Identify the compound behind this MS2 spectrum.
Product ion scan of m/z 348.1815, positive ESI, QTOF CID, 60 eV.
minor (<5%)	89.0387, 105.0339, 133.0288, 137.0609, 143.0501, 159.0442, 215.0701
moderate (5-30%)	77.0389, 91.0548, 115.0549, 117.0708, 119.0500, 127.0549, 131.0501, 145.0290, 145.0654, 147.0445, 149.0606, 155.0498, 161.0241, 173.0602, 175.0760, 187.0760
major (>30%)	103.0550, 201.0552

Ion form [M+H]+; neutral M computed as 348.1815 - 1.0073 = 347.1742.
Formula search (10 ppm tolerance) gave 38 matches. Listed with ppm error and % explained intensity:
C12H23ClFN9 -1.9 ppm, 58%
C19H25NO5 +2.7 ppm, 100%
C17H22FN5O2 -4.4 ppm, 94%
C18H26N3O2P -5.9 ppm, 94%
C19H26ClN3O -6.4 ppm, 70%
C19H25NO5 was retained as the molecular formula: +2.7 ppm, RDBE 8, best fragment agreement.
With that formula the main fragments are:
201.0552 C12H9O3+, loss of C7H17NO2
175.0760 C11H11O2+, loss of C8H15NO3
173.0602 C11H9O2+, loss of C8H17NO3
115.0549 C9H7+, loss of C10H19NO5
103.0550 C8H7+, loss of C11H19NO5
What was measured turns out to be CC(C)(C)CN1C(=O)CCC(C(=O)O)C1c1cccc2c1OCCO2, i.e. C19H25NO5.
